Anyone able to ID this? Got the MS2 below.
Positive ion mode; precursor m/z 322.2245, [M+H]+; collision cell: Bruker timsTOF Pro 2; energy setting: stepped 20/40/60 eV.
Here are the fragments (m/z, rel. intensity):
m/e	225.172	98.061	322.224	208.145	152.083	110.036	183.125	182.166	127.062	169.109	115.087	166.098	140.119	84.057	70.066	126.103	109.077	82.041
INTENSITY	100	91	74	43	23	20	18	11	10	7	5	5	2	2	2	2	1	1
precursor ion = C16H28N5O2+
fragments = 225.172 C11H21N4O+; 208.145 C11H18N3O+; 98.061 C5H8NO+
formula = C16H27N5O2
groups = lactam; urea; pyrazole
smiles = C1(=O)CC(NC(=O)Nc2cnn(CC(C)C)c2C(C)C)CN1C
